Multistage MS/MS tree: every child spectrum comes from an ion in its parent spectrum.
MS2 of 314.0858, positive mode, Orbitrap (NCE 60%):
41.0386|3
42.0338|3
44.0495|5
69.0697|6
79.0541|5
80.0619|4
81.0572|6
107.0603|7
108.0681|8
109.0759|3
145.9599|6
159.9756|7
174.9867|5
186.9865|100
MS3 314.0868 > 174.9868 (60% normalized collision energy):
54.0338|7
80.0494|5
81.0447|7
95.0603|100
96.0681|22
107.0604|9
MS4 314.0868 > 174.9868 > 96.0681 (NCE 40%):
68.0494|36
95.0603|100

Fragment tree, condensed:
C13H21BrN3O+ -(C8H13NO)-> C5H8BrN2+ -(Br)-> C5H8N2+
- Precursor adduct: [M+H]+
- Molecular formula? C13H20BrN3O
- Structure, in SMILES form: c1(C)nn(CC(=O)N(C)C2CCCC2)c(C)c1Br
